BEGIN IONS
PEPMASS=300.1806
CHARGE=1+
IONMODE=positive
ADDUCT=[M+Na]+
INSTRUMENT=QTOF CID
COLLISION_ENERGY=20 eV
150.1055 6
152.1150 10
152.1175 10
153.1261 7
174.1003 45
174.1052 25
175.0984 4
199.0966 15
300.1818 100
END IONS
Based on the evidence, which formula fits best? C14H23N5O. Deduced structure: CCCCc1nc(CNC(C)Cn2cc(C)cn2)no1.
